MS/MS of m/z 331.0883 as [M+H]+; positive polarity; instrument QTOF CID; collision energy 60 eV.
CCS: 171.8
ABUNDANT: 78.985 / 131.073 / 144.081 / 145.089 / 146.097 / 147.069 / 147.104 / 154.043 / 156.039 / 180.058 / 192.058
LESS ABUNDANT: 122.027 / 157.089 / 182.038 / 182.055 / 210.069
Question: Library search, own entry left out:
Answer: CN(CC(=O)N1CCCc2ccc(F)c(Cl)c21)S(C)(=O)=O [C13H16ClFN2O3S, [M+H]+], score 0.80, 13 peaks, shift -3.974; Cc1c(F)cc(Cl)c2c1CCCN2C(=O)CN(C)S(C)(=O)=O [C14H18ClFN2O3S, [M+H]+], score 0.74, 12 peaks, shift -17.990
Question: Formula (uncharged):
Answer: C14H19ClN2O3S
Question: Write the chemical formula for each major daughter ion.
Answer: 192.058 C11H11ClN+, 180.058 C10H11ClN+, 154.043 C8H9ClN+, 147.104 C10H13N+, 146.097 C10H12N+, 145.089 C10H11N+, 144.081 C10H10N+, 78.985 CH3O2S+
Question: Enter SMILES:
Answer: Cc1cc(Cl)cc2c1N(C(=O)CN(C)S(C)(=O)=O)CCC2
